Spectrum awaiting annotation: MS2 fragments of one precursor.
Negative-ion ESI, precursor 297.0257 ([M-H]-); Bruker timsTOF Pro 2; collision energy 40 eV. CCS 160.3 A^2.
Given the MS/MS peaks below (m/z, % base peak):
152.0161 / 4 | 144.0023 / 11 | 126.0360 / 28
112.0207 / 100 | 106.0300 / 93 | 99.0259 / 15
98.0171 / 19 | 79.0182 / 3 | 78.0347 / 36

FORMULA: C13H9ClF2N2O2
SMILES: O=C(Cn1cc(F)ccc1=O)Nc1ccc(F)cc1Cl
NAME: N-(2-chloro-4-fluorophenyl)-2-(5-fluoro-2-oxo-1,2-dihydropyridin-1-yl)acetamide
